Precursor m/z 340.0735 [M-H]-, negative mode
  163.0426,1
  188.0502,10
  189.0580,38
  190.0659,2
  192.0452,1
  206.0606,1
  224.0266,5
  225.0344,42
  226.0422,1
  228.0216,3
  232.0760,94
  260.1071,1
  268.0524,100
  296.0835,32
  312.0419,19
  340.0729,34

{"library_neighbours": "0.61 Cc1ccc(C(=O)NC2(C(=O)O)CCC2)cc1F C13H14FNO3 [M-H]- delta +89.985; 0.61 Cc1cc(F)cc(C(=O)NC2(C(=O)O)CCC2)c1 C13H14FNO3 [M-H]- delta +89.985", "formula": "C19H16ClNO3", "fragments": "312.0419 C17H11ClNO3-; 296.0835 C18H15ClNO-; 268.0524 C16H11ClNO-; 232.0760 C16H10NO-; 189.0580 C14H7N-", "class": "Organoheterocyclic compounds > Indoles and derivatives > Indolecarboxylic acids and derivatives", "smiles": "O=C(O)c1c[nH]c2cc(Cl)c(-c3ccc(C4(O)CCC4)cc3)cc12", "instrument": "Orbitrap ID-X, MSn scans merged into one pseudo-MS2", "collision_energy": "NCE 20/40/45/60 merged"}
